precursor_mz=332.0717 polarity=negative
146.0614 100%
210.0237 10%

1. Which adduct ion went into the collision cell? [M-H]-
2. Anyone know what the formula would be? C15H15N3O4S
3. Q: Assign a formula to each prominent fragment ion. 210.0237 C9H8NO3S-; 146.0614 C9H8NO-
4. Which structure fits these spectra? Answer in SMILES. O=S(=O)(Nc1ccc(OC)nc1)c1ccc2c(c1)CC(=O)N2C
5. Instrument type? Bruker timsTOF Pro 2
6. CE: 60 eV
7. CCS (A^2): 179.8
